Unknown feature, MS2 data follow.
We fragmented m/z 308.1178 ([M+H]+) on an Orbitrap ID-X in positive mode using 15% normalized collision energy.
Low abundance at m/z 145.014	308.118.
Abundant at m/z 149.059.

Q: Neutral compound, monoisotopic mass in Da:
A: 307.1103
Q: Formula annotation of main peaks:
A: 149.059 C9H9O2+
Q: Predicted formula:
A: C13H17N5O2S
Q: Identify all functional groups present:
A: secondary amine, thioether, benzene ring
Q: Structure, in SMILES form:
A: Cn1nnnc1SCCNCc1ccc2c(c1)OCCO2
